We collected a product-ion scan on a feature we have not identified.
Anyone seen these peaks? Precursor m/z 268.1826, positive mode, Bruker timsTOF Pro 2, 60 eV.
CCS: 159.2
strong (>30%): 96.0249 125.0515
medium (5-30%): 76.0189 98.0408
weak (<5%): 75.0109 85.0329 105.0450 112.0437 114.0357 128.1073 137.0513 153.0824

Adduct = [M+H]+
Precursor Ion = C14H23FN3O+
Fragments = 125.0515 C6H6FN2+; 112.0437 C5H5FN2+; 105.0450 C6H5N2+; 98.0408 C5H5FN+; 96.0249 C5H3FN+
Formula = C14H22FN3O
Rdbe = 5
Smiles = c1cc(F)cnc1NCCCN1CC(C)OC(C)C1
